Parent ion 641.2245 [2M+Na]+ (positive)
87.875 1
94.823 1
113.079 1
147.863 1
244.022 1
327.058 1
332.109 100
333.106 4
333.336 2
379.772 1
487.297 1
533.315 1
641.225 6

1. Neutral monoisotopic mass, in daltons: 309.1188
2. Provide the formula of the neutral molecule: C13H18F3NO4
3. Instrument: Bruker timsTOF Pro 2
4. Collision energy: 20 eV
5. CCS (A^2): 229.7
